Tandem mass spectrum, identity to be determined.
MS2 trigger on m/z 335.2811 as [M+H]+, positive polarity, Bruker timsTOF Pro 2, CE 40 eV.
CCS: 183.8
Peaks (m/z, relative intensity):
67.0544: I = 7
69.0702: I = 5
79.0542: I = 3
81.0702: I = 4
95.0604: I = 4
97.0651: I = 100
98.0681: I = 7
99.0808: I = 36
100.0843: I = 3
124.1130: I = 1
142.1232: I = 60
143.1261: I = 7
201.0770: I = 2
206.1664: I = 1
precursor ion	C19H35N4O+
formula	C19H34N4O
smiles	C1(CN(C)CC2CCOCC2)CCCN(CC)C1c1cnn(C)c1
